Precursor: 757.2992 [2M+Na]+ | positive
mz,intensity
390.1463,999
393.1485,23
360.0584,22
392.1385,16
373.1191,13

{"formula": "C17H25N3O4S", "instrument": "Bruker timsTOF Pro 2", "collision_energy": "20/40/60 eV combined", "ccs": "256.3"}
